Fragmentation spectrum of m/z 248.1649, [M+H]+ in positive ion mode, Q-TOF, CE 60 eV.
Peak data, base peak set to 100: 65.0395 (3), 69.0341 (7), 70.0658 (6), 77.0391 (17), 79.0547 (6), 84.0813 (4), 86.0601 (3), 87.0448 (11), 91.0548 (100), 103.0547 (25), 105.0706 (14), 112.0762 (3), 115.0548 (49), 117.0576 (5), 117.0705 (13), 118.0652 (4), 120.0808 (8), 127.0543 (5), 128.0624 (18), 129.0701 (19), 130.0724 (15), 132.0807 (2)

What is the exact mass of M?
247.1572
What's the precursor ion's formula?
C15H22NO2+
Fragmentation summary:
129.0701 C10H9+, 128.0624 C10H8+, 115.0548 C9H7+, 103.0547 C8H7+, 91.0548 C7H7+
Which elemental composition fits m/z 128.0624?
C10H8+
Which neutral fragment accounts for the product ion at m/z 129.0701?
C5H13NO2
Do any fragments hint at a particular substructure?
91.0548 = benzyl/tropylium; 77.0391 = phenyl; 70.0658 = pyrrolinium (proline/pyrrolidine immonium)
Which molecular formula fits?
C15H21NO2
Calc. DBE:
6
Detected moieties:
carboxylic acid; tertiary amine; benzene ring; pyrrolidine
Which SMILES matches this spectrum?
N1(CCCC(=O)O)CC(c2ccccc2)CC1C
